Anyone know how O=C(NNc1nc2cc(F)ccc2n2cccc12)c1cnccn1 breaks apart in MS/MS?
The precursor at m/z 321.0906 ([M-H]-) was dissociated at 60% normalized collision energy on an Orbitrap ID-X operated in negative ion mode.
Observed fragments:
peak_list = [(41.998, 15, "CNO-"), (91.030, 38, "C5H3N2-"), (173.052, 15), (185.052, 3, "C11H6FN2-"), (200.063, 100, "C11H7FN3-"), (201.047, 5), (241.053, 5, "C12H6FN4O-")]
